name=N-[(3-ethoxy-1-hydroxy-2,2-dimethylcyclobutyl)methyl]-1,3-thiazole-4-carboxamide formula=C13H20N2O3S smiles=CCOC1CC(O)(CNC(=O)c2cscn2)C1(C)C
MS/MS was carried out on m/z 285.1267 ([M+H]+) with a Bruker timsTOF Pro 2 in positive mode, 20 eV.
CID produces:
m/z (Th)	93.0696	108.0805	109.0888	111.0806	111.9854	129.0121	139.1123	141.0121	167.0280	179.0280	203.0652	221.0749
INTENSITY	11	2	3	13	32	14	4	5	23	5	3	100
assignment	C7H9+	C7H10N+	C7H11N+	C7H11O+	C4H2NOS+	C4H5N2OS+	C9H15O+	C5H5N2OS+	C7H7N2OS+	C8H7N2OS+	C11H11N2S+	C11H13N2OS+
Ion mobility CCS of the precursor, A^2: 162.2
